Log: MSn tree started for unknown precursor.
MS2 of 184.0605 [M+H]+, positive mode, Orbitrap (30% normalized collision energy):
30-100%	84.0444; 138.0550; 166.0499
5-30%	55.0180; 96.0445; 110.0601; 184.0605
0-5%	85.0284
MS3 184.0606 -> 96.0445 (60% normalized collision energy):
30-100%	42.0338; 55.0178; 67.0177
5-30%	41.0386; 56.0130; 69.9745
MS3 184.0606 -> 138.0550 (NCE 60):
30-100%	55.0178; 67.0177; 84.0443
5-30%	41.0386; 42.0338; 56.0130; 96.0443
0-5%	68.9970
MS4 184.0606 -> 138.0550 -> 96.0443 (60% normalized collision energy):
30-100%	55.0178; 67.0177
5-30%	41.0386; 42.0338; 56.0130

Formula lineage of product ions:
C8H10NO4+ -(C3H4O3)-> C5H6NO+
C8H10NO4+ -(CH2O2)-> C7H8NO2+ -(C2H2O)-> C5H6NO+
Formula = C8H9NO4
Smiles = c1(O)cc(C)n(CC(=O)O)c(=O)c1
